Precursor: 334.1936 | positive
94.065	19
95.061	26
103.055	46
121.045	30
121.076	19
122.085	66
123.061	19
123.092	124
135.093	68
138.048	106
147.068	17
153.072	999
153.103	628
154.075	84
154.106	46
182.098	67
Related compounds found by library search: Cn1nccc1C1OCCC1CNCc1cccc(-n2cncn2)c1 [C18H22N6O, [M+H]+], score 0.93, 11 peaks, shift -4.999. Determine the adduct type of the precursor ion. [M+H]+. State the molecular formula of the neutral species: C18H24FN3O2. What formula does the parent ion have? C18H25FN3O2+. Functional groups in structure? methoxy; secondary amine; benzene ring; pyrazole; aryl fluoride. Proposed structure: C1(CNCCc2ccc(OC)c(F)c2)CCOC1c1ccnn1C. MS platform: Bruker timsTOF Pro 2. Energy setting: 40 eV. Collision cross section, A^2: 176.2.
